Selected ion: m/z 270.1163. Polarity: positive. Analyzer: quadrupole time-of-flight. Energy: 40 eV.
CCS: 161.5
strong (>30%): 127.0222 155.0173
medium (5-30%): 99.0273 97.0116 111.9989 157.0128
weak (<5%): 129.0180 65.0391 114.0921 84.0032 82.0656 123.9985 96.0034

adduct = [M+H]+
formula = C13H19NO3S
fragments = 155.0173 C7H7O2S+; 127.0222 C6H7OS+; 99.0273 C5H7S+
groups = ester; methoxy; tertiary amine; pyrrolidine; thiophene
smiles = COCC1CCCN1Cc1ccc(C(=O)OC)s1
